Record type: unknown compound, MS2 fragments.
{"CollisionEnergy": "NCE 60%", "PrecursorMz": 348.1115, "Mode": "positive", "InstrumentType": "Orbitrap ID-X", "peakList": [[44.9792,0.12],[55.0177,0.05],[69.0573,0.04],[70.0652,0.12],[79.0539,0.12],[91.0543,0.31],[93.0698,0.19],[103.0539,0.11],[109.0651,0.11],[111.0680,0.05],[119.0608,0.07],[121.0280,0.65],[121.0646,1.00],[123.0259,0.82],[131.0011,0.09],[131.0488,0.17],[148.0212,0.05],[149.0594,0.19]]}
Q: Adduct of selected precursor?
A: [M+H]+
Q: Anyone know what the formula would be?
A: C17H18ClN3O3
Q: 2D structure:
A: Cc1ccccc1OCC(=O)N1CCC(Oc2ncc(Cl)cn2)C1
